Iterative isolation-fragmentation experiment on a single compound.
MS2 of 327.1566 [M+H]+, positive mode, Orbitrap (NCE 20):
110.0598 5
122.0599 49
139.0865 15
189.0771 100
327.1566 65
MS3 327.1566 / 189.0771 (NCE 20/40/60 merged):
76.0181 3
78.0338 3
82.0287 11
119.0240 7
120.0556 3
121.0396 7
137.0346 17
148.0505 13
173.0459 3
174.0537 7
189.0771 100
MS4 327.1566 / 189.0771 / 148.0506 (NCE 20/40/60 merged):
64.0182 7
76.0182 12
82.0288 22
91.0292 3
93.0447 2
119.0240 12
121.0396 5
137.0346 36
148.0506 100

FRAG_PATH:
C16H19N6O2+, minus C7H10N2O gives C9H9N4O+, minus C2H3N gives C7H6N3O+
- Molecular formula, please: C16H18N6O2
- Elucidated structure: COc1ncccc1CNC(=O)Nc1cnc2c(c1)c(C)nn2C
